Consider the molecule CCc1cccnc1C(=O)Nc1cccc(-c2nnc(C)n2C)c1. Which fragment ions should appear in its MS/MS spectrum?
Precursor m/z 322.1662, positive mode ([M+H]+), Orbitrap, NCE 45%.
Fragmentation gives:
106.0648 100 C7H8N+
215.0929 39 C11H11N4O+
124.0754 12
152.0703 4
79.0539 3 C6H7+
189.1132 3 C10H13N4+
108.0805 2 C7H10N+
172.0868 2 C10H10N3+
322.1674 2 C18H20N5O+
